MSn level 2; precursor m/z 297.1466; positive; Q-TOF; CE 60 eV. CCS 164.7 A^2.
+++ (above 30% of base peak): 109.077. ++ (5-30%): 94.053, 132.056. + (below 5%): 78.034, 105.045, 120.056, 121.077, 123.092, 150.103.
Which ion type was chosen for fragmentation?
[M+H]+
Mass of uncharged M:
296.1386
Annotate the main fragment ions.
150.103 C8H12N3+; 132.056 C7H6N3+; 123.092 C7H11N2+; 121.077 C7H9N2+; 120.056 C6H6N3+; 109.077 C6H9N2+; 94.053 C5H6N2+; 78.034 C5H4N+
Molecular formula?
C15H16N6O
Detected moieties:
tertiary amine, pyridine, imidazole
Suggested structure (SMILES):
Cn1cnc2c1CCN(Cc1nc(-c3cccnc3)no1)C2
